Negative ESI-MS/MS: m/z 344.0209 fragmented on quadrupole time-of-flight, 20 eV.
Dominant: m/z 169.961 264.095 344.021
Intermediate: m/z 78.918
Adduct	[M-H]-
Formula	C16H13BrFN3
Fragments	264.095 C16H11FN3-; 169.961 C6H5BrN-; 78.918 Br-
Neutral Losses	BrH (hydrogen bromide) to 264.095
Smiles	Fc1ccc(-c2n[nH]cc2CNc2ccc(Br)cc2)cc1
